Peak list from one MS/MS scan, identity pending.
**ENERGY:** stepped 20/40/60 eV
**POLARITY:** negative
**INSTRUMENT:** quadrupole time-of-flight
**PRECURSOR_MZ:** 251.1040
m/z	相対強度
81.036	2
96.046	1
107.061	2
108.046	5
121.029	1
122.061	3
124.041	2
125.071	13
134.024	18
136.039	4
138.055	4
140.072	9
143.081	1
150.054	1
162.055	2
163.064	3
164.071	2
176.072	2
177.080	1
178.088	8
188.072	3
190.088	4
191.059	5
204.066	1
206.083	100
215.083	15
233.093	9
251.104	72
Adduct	[M-H]-
Formula	C12H16N2O4
Smiles	Cc1occc1C(=O)N1CCCC(O)(C(N)=O)C1
